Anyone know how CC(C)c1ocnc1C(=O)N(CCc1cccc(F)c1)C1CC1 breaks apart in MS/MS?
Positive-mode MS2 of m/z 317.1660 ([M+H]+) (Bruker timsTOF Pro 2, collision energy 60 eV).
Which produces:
66.035	24
67.042	75
68.014	139
71.049	176
77.039	164
80.050	42
82.065	691
83.050	23
96.008	224
103.055	292
108.045	57
110.061	325
115.054	34
123.061	109
133.046	29
138.056	999
Ion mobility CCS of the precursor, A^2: 168.8
